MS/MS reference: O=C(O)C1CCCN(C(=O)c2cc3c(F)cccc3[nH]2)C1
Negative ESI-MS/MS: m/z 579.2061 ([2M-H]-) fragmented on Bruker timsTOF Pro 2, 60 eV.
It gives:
**Tall, > 30 %** 134.041 [C8H5FN-] / 177.047 [C9H6FN2O-] / 245.110 [C14H14FN2O-] / 289.100 [C15H14FN2O3-]
